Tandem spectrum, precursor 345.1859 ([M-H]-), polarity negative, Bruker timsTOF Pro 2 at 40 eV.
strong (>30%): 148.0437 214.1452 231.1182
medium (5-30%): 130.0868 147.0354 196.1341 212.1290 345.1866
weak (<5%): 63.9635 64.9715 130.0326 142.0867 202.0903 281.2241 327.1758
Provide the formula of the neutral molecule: C16H30N2O4S. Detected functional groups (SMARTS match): carboxylic acid; tertiary amine; sulfonamide; piperidine. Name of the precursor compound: 4-[3-(cyclopentylsulfamoyl)piperidin-1-yl]-2,2-dimethylbutanoic acid. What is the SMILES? CC(C)(CCN1CCCC(S(=O)(=O)NC2CCCC2)C1)C(=O)O.
